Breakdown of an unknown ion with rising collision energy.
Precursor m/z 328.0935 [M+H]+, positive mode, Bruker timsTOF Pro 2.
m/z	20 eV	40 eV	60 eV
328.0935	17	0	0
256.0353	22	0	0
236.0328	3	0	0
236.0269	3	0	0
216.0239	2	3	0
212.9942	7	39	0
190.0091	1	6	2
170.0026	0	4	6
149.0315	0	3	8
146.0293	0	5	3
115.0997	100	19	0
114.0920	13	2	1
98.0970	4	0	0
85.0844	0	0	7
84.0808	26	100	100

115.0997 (C6H13NO+) dominates at low energy and 84.0808 (C5H10N+) at high energy.
Question: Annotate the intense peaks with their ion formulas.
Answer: 256.0353 C10H8F2N3OS+, 212.9942 C5H4F3N2O2S+, 115.0997 C6H13NO+, 114.0920 C6H12NO+, 84.0808 C5H10N+
Question: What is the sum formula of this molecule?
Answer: C11H16F3N3O3S
Question: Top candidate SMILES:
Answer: Cn1cc(S(=O)(=O)N2CCOC(C)(C)C2)c(C(F)(F)F)n1
